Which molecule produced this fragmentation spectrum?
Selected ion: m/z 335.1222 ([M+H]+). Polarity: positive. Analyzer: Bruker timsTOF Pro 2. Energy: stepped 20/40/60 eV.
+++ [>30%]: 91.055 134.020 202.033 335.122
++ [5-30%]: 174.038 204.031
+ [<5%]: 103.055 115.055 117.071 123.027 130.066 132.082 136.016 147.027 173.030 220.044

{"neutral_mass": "334.1140", "fragments": "202.033 C11H8NOS+; 174.038 C10H8NS+; 91.055 C7H7+", "diagnostic_ions": "91.055 = benzyl/tropylium", "formula": "C20H18N2OS", "rdbe": "13", "groups": "amide; benzene ring; thiazole", "smiles": "O=C(c1csc(Cc2ccccc2)n1)N1CCc2ccccc2C1"}
